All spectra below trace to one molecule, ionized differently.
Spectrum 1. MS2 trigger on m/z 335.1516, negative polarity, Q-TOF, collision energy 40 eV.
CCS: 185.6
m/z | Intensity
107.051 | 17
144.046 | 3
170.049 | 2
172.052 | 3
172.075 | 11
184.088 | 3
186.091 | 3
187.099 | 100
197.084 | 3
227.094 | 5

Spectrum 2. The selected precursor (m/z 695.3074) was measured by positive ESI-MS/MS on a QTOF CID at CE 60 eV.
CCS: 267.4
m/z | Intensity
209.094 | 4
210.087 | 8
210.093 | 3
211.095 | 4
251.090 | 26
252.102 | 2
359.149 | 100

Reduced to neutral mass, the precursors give 336.1589 from 335.1516 as [M-H]-, 336.1591 from 695.3074 as [2M+Na]+.
formula	C19H20N4O2
fragments	from the [2M+Na]+ precursor, 359.149 C19H20N4NaO2+, 251.090 C12H12N4NaO+
smiles	CCc1n[nH]c(-c2ccccc2NC(=O)COc2ccc(C)cc2)n1
